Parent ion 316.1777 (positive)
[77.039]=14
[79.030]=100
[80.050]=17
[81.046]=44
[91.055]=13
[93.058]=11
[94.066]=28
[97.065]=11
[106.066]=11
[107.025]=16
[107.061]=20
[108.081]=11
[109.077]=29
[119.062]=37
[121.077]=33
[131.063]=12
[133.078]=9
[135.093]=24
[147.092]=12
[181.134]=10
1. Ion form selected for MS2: [M+H]+
2. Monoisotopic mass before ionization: 315.1695
3. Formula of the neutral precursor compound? C16H21N5O2
4. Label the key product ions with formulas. 135.093 C8H11N2+; 121.077 C7H9N2+; 119.062 C7H7N2+; 109.077 C6H9N2+; 107.061 C6H7N2+; 94.066 C6H8N+; 81.046 C4H5N2+; 79.030 C4H3N2+
5. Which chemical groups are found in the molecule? amide, pyrazole, pyrimidine
6. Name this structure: N-{[(2R,3S)-2-(1-ethyl-1H-pyrazol-5-yl)oxan-3-yl]methyl}pyrimidine-4-carboxamide
7. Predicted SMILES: CCn1nccc1C1OCCCC1CNC(=O)c1ccncn1
8. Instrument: Bruker timsTOF Pro 2
9. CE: 60 eV
10. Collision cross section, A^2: 174.1
